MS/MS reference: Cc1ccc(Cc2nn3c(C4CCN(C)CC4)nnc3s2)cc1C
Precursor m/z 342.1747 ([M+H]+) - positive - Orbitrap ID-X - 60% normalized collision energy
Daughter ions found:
Peak,mass,norm. int.,annotation
1,342.1742,4.3,C18H24N5S+
2,311.1325,2.4,C17H19N4S+
3,154.0428,3.8,
4,125.1068,7.3,
5,123.0911,7.1,
6,119.0850,85.1,C9H11+
7,117.0694,2.1,C9H9+
8,96.0803,100.0,C6H10N+
9,94.0646,5.3,
10,91.0538,6.2,C7H7+
11,82.0646,2.0,C5H8N+
12,70.0647,5.5,C4H8N+
13,68.0491,2.4,C4H6N+
14,44.0493,2.2,C2H6N+
